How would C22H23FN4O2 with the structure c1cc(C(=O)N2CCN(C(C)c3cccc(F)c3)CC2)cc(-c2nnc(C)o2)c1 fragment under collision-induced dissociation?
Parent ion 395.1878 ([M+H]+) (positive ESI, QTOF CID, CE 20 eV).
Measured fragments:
[123.061, 13] / [187.050, 5] / [273.135, 100] / [395.188, 14]
